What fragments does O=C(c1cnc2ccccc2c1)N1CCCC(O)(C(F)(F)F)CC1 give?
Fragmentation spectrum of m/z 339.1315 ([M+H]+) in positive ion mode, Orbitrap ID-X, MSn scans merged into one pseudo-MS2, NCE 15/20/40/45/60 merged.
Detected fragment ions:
[339.1314]=82 C17H18F3N2O2+
[158.0600]=100 C10H8NO+
[146.0600]=33
[130.0651]=41 C9H8N+
[128.0494]=8 C9H6N+
[103.0542]=13
[95.0492]=12 C6H7O+
[77.0386]=9 C6H5+
